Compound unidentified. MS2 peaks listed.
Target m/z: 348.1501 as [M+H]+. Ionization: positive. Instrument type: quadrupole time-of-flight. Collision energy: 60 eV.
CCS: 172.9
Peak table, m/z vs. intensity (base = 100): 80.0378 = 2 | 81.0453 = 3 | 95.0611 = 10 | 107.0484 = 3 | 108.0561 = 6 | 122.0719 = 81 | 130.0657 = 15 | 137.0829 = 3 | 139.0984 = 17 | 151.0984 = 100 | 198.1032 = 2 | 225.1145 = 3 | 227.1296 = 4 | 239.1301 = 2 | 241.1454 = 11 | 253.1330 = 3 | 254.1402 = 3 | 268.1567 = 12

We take [M+H]+, so the intact neutral weighs 348.1501 - 1.0073 = 347.1428 Da.
Mass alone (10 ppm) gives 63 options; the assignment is C16H21N5O2S, error +3.5 ppm, RDBE 9.
Can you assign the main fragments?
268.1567 C15H18N5+, loss of CH4O2S
241.1454 C14H17N4+, loss of C2H5NO2S
227.1296 C13H15N4+, loss of C3H7NO2S
225.1145 C13H13N4+, loss of C3H9NO2S
151.0984 C7H11N4+, loss of C9H11NO2S
139.0984 C6H11N4+, loss of C10H11NO2S
130.0657 C9H8N+, loss of C7H14N4O2S
122.0719 C6H8N3+, loss of C10H14N2O2S
108.0561 C5H6N3+, loss of C11H16N2O2S
Substructure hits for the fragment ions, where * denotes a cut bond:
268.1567 *N1CCN(c2ccnc(N(C)C)n2)Cc2ccccc21
241.1454 *CN(Cc1ccccc1*)c1ccnc(N(C)C)n1
227.1296 *c1ccccc1CN(*)c1ccnc(N(C)C)n1
139.0984 *N(*)c1ccnc(N(C)C)n1
Note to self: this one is CN(C)c1nccc(N2CCN(S(C)(=O)=O)c3ccccc3C2)n1, C16H21N5O2S.
